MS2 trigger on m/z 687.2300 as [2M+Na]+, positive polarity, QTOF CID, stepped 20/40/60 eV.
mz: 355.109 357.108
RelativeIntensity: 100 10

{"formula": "C17H20N2O3S"}
